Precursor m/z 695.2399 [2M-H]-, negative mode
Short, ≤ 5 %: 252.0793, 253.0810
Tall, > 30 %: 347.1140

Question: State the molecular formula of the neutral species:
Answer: C19H16N4O3
Question: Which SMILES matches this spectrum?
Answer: n1ccccc1CNC(=O)c1cccc(NC(=O)c2ccc(O)nc2)c1
Question: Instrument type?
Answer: Bruker timsTOF Pro 2
Question: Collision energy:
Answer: 40 eV
Question: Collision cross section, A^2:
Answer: 273.0
